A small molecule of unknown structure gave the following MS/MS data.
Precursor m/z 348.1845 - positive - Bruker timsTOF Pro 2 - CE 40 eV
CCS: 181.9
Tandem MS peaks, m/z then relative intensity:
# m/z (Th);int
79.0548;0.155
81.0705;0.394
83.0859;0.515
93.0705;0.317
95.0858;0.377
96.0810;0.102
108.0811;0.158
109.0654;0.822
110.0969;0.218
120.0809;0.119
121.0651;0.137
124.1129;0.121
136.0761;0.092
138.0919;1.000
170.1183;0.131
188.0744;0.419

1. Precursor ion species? [M+H]+
2. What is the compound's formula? C16H29NO5S
3. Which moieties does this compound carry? ester, methoxy, sulfonamide, piperidine
4. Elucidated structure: COC(=O)C1CC12CCN(S(=O)(=O)CC(CC(C)C)OC)CC2
